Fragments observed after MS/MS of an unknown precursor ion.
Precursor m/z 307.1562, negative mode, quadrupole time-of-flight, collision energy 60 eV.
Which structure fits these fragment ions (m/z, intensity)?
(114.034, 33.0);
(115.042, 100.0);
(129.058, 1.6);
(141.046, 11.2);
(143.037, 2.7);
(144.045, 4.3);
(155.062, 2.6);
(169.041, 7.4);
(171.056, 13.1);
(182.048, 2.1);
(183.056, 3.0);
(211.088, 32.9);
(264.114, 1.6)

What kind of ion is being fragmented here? [M-H]-. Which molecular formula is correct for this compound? C18H20N4O. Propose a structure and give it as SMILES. Cn1cc(CC2CCN(C(=O)c3ccc4cc[nH]c4c3)C2)cn1. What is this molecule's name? 6-{3-[(1-methyl-1H-pyrazol-4-yl)methyl]pyrrolidine-1-carbonyl}-1H-indole.
